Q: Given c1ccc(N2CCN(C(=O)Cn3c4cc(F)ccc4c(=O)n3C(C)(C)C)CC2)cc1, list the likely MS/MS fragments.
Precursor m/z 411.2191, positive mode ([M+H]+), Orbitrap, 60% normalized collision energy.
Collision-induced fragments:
56.0494 ... 236 [C3H6N+], 106.0649 ... 252 [C7H8N+], 118.0649 ... 104 [C8H8N+], 119.0727 ... 143, 120.0805 ... 395 [C8H10N+], 132.0805 ... 532 [C9H10N+], 137.0507 ... 326 [C7H6FN2+], 138.0348 ... 80, 153.0456 ... 714 [C7H6FN2O+], 155.0373 ... 75, 160.0754 ... 237 [C10H10NO+], 160.0992 ... 278 [C10H12N2+], 161.1070 ... 390 [C10H13N2+], 163.1227 ... 571 [C10H15N2+], 165.0456 ... 999 [C8H6FN2O+], 193.0406 ... 104 [C9H6FN2O2+]
